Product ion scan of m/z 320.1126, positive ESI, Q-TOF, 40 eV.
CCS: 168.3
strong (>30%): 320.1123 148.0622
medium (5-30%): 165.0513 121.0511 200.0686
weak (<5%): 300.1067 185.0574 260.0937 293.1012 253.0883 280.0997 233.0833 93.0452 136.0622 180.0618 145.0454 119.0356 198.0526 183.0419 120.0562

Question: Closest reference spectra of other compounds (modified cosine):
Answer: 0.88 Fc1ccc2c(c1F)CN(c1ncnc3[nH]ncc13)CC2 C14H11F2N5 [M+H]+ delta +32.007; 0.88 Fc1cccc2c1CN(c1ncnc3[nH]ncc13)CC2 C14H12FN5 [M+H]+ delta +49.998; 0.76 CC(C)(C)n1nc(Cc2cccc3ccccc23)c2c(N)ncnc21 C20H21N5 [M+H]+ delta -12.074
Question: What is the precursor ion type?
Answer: [M+H]+
Question: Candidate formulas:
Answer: C7H19F2N7OS2 (-2.3 ppm), C15H12F3N5 (+2.6 ppm), C9H23ClFN5S2 (-4.5 ppm), C9H22NO9P (+6.6 ppm), C14H22FNO2S2 (-7.1 ppm); 51 CHNOPSFCl formulas within 10 ppm
Question: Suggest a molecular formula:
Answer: C15H12F3N5
Question: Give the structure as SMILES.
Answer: FC(F)(F)c1cccc2c1CN(c1ncnc3[nH]ncc13)CC2
